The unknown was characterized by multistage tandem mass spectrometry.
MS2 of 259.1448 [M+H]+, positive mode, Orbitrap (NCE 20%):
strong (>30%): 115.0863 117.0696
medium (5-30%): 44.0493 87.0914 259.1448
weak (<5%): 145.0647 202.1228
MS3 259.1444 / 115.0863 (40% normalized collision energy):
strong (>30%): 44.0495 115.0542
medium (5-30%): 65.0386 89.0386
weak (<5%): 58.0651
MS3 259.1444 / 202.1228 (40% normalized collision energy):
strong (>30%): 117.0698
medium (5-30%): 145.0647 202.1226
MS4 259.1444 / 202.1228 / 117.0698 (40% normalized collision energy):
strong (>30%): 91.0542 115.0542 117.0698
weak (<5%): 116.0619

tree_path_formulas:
C15H19N2O2+, minus C10H8O gives C5H11N2O+
C15H19N2O2+, minus C2H3NO gives C13H16NO+, minus C4H7NO gives C9H9+
1. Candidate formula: C15H18N2O2
2. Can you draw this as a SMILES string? O=C1CN(C(=O)C2Cc3ccccc3C2)CCCN1
